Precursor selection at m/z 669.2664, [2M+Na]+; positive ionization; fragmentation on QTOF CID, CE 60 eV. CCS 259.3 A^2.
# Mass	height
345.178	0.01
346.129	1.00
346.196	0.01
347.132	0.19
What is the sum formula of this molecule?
C17H17N5O2
Precursor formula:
C34H34N10NaO4+
